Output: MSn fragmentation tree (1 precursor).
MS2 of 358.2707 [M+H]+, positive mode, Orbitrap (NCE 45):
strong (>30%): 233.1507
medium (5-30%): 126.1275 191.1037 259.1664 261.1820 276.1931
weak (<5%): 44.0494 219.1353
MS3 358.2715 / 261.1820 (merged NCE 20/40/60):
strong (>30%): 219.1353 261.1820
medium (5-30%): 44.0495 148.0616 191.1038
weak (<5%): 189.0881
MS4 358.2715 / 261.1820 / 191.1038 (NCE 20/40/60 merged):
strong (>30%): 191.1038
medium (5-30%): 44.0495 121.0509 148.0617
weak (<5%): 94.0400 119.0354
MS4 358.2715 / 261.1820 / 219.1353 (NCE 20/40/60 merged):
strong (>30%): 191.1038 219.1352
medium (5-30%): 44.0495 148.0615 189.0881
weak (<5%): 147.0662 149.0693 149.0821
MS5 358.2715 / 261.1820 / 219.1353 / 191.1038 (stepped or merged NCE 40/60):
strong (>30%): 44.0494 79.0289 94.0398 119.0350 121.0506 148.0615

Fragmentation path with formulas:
C19H32N7+, minus C6H11N gives C13H21N6+, minus C5H10 gives C8H11N6+
C19H32N7+, minus C6H11N gives C13H21N6+, minus C3H6 gives C10H15N6+, minus C2H4 gives C8H11N6+
What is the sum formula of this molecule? C19H31N7. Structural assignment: C1CCCCC1N1CCN(c2nc(NC(C)C)c3cnn(C)c3n2)CC1. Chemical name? 6-(4-CYCLOHEXYLPIPERAZIN-1-YL)-1-METHYL-N-(PROPAN-2-YL)-1H-PYRAZOLO[3,4-D]PYRIMIDIN-4-AMINE.
